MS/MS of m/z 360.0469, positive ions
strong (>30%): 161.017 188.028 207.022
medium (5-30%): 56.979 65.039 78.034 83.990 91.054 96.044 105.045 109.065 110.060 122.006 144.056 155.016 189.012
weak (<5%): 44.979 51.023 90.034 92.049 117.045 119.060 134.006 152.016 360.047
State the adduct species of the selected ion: [M+H]+
Q: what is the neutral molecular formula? C16H13N3O3S2
Write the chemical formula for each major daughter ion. 189.012 C9H5N2OS+, 188.028 C9H6N3S+, 161.017 C8H5N2S+, 155.016 C7H7O2S+, 122.006 C6H4NS+, 91.054 C7H7+, 83.990 C3H2NS+, 78.034 C5H4N+
Report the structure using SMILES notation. Cc1ccc(S(=O)(=O)NC(=O)c2csc(-c3ccccn3)n2)cc1
Instrument: Orbitrap ID-X, MSn scans merged into one pseudo-MS2
Which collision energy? merged NCE 15/20/40/60
